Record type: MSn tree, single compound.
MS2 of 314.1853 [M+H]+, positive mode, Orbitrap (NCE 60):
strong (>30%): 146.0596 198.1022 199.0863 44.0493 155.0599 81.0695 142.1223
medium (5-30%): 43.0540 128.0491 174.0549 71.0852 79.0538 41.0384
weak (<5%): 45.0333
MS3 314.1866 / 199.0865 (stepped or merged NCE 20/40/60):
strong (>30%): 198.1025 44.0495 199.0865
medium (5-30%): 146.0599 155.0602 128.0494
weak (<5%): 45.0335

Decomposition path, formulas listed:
C18H24N3O2+, minus C6H13NO gives C12H11N2O+
{"formula": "C18H23N3O2", "smiles": "CC(C)CCC(=O)NCCNC(=O)c1ccc2ccccc2n1", "name": "N-{2-[(4-methylpentanoyl)amino]ethyl}-2-quinolinecarboxamide"}
